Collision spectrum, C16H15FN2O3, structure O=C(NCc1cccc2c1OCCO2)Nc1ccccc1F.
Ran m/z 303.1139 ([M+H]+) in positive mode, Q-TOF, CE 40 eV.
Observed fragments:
Abundant (above 30% of base peak):
149.0601 [C9H9O2+]
Less abundant (5-30%):
77.0388 [C6H5+]; 91.0544 [C7H7+]; 93.0699 [C7H9+]; 103.0544 [C8H7+]; 105.0337 [C7H5O+]; 121.0652 [C8H9O+]
Low abundance (below 5%):
107.0491 [C7H7O+]
Collision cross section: 166.4
